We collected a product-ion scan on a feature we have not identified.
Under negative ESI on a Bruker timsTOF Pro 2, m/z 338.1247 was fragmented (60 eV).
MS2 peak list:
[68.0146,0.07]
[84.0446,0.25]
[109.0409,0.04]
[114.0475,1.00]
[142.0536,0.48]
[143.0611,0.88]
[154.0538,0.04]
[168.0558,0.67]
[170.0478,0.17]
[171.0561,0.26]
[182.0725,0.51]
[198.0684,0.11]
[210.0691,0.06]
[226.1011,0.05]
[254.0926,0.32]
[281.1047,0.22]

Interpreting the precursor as [M-H]- gives M = 338.1247 + 1.0073, i.e. 339.1320 Da.
Of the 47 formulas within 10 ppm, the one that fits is C17H17N5O3 (-3.4 ppm, RDBE 12).
Peak-by-peak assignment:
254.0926 C14H12N3O2-, loss of C3H4N2O
182.0725 C11H8N3-, loss of C6H8N2O3
168.0558 C10H6N3-, loss of C7H10N2O3
143.0611 C9H7N2-, loss of C8H9N3O3
142.0536 C9H6N2-, loss of C8H10N3O3
Assigned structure Cc1nnc(C2CN(C(=O)c3c[nH]nc3-c3ccccc3)CCO2)o1; molecular formula C17H17N5O3.
